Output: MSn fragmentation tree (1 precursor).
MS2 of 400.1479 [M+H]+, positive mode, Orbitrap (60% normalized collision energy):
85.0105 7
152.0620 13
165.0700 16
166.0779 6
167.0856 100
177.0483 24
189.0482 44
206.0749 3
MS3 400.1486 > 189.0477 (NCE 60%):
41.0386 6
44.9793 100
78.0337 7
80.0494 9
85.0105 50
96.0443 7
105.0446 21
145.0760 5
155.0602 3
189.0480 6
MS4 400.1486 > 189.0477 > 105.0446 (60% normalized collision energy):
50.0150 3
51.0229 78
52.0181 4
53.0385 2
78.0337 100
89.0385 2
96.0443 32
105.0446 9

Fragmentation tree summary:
C24H22N3OS+ -(C14H13NO)-> C10H9N2S+
Formula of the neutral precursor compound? C24H21N3OS
Connectivity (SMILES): c1ccc(C(C(=O)NCCc2csc(-c3ccccn3)n2)c2ccccc2)cc1
